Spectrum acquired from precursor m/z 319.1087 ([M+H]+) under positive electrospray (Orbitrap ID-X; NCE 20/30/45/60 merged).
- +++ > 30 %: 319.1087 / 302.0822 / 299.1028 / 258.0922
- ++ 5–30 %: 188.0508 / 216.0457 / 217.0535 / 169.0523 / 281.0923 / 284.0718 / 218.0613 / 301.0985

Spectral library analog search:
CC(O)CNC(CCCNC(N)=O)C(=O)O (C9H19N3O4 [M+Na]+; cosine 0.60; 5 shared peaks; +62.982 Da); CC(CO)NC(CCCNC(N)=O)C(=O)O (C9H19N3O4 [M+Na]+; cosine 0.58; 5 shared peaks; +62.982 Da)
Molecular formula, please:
C16H15FN2O4
Which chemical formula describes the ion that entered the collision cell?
C16H16FN2O4+
What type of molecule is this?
Quinolines and derivatives / Quinoline carboxylic acids
Common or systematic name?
Pazufloxacin
Candidate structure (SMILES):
C1CC1(N)c1c(F)cc2c(=O)c(C(=O)O)cn3c2c1OCC3C
